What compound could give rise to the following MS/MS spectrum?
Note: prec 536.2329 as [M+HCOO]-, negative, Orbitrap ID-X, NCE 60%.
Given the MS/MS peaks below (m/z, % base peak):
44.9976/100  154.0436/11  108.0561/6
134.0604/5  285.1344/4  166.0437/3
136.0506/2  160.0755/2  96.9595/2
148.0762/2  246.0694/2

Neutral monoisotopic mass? 491.2355. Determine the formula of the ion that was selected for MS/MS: C28H34N5O4S-. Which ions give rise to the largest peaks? 166.0437 C7H8N3S-, 134.0604 C8H8NO-, 108.0561 C5H6N3-. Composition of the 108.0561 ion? C5H6N3-. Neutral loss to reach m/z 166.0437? C21H26N2O4. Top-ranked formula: C27H33N5O2S. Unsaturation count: 14. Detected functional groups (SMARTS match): amide, methoxy, aniline nitrogen, thioether, benzene ring, piperazine, pyrimidine. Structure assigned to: 2-({6-[4-(2-METHOXYPHENYL)PIPERAZIN-1-YL]PYRIMIDIN-4-YL}SULFANYL)-N-(4-PHENYLBUTAN-2-YL)ACETAMIDE. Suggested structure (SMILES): c1cccc(CCC(C)NC(=O)CSc2cc(N3CCN(c4ccccc4OC)CC3)ncn2)c1.
